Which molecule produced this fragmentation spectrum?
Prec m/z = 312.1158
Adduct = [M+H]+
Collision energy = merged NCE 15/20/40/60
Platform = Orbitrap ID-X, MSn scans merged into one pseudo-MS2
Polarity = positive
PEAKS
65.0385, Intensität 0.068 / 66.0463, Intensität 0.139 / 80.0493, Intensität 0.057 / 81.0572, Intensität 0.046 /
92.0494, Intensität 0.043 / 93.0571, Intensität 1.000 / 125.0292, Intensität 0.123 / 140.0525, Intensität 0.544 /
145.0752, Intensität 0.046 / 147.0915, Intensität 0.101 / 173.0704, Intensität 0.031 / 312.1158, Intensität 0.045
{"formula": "C17H17N3OS", "smiles": "CSc1ccccc1NC(=O)Nc1cn(C)c2ccccc12"}
